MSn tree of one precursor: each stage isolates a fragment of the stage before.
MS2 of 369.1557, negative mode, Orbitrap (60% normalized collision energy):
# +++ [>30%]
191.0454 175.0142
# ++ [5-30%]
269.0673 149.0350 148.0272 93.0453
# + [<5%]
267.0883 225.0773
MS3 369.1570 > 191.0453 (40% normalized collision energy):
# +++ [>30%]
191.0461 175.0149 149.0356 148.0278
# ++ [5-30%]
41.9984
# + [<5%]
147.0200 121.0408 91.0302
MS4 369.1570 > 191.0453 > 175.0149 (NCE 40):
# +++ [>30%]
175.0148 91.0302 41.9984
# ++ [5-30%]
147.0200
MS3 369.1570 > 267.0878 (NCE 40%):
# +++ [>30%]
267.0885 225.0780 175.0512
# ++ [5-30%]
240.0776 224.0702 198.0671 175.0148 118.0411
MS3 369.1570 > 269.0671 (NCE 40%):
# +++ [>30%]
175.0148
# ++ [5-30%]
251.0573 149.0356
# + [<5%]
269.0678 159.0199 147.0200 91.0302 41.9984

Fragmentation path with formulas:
C19H21N4O4- -(C10H14N2O)-> C9H7N2O3- -(CH4)-> C8H3N2O3-
C19H21N4O4- -(C5H10O2)-> C14H11N4O2-
Q: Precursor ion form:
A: [M-H]-
Q: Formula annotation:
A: C19H22N4O4
Q: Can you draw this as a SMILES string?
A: COc1ccc(NC(C)=O)cc1NC(=O)c1ccnc(NC(=O)C(C)C)c1
